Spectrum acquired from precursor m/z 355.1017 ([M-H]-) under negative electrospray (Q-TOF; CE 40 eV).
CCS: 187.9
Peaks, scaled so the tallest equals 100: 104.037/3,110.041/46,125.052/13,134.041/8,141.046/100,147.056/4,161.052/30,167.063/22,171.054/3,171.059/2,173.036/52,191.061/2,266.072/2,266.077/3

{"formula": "C18H14F2N4O2", "smiles": "CC(=O)Nc1cc(NC(=O)c2cnn(-c3ccccc3F)c2)ccc1F"}
